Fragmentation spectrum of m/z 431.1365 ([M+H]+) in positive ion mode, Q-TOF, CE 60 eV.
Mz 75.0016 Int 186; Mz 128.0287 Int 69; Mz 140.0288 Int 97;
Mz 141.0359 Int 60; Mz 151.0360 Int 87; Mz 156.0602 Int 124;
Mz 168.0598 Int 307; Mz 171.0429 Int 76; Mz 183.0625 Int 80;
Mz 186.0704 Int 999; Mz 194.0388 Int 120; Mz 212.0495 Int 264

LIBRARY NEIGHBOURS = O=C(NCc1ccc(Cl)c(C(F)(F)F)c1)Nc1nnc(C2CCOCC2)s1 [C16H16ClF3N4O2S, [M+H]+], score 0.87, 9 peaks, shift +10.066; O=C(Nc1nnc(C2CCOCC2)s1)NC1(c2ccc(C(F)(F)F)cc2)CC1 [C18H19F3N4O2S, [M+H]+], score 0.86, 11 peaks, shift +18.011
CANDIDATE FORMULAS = C13H27N4O8PS (+1.2 ppm), C18H21F3N4O3S (+1.3 ppm), C14H25F6N2O2PS (+3.2 ppm), C15H21Cl2FN10 (-4.5 ppm), C19H19F5N4S (+9.7 ppm); 240 CHNOPSFCl formulas within 10 ppm
FORMULA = C18H21F3N4O3S
FRAGMENTS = 194.0388 C8H8N3OS+
SMILES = COCC(NC(=O)Nc1nnc(C2CCOCC2)s1)c1cccc(C(F)(F)F)c1
NAME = 1-{2-methoxy-1-[3-(trifluoromethyl)phenyl]ethyl}-3-[5-(oxan-4-yl)-1,3,4-thiadiazol-2-yl]urea
